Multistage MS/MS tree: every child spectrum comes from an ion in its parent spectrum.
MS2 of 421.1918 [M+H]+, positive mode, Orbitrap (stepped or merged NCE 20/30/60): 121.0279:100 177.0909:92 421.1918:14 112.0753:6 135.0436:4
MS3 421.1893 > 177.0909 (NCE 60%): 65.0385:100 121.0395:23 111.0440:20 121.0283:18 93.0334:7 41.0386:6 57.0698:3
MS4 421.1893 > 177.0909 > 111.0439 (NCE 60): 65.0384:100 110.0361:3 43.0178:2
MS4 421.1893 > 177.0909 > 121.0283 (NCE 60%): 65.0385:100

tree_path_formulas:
C20H29N4O4S+ -(C9H16N4O2S)-> C11H13O2+ -(C4H8)-> C7H5O2+
1. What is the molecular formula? C20H28N4O4S
2. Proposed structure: CCCCOc1ccc(C(=O)N2CCCN(S(=O)(=O)c3cn(C)cn3)CC2)cc1
